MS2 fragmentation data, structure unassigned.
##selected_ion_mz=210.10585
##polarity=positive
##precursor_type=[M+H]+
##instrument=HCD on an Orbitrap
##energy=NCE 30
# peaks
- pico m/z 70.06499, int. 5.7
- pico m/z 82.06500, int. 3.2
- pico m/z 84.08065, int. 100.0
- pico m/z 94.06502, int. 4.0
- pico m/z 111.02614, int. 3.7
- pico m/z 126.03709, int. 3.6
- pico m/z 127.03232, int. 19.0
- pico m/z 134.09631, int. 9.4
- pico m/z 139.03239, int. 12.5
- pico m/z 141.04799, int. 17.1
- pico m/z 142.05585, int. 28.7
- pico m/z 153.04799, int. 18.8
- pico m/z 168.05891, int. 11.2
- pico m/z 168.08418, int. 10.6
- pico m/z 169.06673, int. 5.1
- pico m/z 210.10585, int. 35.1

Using [M+H]+, the arithmetic 210.10585 - 1.0073 gives 209.0986 Da for M.
4 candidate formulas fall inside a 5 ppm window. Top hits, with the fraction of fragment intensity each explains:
C10H15N3S -0.5 ppm, 100%
C9H17ClFNO +1.5 ppm, 64%
C8H17FNO2P +2.3 ppm, 43%
C7H13F2N3O2 +4.7 ppm, 43%
The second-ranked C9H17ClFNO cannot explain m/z 142.05585, whereas C10H15N3S assigns it as C6H10N2S+.
Consensus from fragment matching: C10H15N3S (-0.5 ppm error, RDBE 5).
Reading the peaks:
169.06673 C7H11N3S+, loss of C3H5
168.05891 C7H10N3S+, loss of C3H6
153.04799 C7H9N2S+, loss of C3H7N
142.05585 C6H10N2S+, loss of C4H6N
141.04799 C6H9N2S+, loss of C4H7N
139.03239 C6H7N2S+, loss of C4H9N
127.03232 C5H7N2S+, loss of C5H9N
84.08065 C5H10N+, loss of C5H6N2S
70.06499 C4H8N+, loss of C6H8N2S
For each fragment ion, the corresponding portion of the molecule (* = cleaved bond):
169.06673 *N1CCc2nc(N)sc2CC1
168.05891 *N1CCc2nc(N)sc2CC1
The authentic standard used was Talipexole, C10H15N3S, SMILES C=CCN1CCc2nc(N)sc2CC1.
